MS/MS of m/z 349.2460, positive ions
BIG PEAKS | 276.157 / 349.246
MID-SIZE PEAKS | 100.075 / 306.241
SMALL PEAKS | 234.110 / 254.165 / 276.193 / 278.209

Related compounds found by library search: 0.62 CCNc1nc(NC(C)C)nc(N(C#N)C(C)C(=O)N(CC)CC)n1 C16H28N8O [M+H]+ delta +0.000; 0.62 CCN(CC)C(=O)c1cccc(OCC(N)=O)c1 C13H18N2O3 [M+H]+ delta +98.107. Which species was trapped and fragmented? [M+H]+. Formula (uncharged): C16H28N8O. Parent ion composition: C16H29N8O+. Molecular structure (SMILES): C(C)N(CC)C(=O)CN(C#N)c1nc(NC(C)C)nc(NC(C)C)n1. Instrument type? Orbitrap ID-X. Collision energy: NCE 20.
